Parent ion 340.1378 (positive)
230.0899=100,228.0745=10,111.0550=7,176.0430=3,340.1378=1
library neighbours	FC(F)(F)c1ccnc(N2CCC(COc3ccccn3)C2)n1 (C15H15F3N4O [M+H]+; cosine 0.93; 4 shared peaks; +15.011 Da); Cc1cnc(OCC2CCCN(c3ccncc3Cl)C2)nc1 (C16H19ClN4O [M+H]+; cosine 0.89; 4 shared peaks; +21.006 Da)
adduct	[M+H]+
formula	C15H16F3N5O
smiles	Cc1cnc(OC2CCN(c3nccc(C(F)(F)F)n3)CC2)nc1
instrument	Orbitrap ID-X
collision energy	NCE 15%
